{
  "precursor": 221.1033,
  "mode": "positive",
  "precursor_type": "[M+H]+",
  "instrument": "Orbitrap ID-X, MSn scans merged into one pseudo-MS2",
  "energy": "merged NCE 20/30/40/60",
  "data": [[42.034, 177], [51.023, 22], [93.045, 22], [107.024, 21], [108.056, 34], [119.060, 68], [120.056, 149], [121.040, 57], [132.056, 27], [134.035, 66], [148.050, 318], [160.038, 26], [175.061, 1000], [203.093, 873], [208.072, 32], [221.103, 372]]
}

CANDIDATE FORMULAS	C10H12N4O2 (0.0 ppm), C10H20OS2 (+2.1 ppm), C5H13ClN8 (+3.9 ppm)
FORMULA	C10H12N4O2
FRAGMENTS	203.093 C10H11N4O+, 175.061 C8H7N4O+, 121.040 C6H5N2O+
RDBE	7
GROUPS	carboxylic acid, pyrazole
SMILES	n1(CC)cc(C(=O)O)c(-c2cnn(C)c2)n1
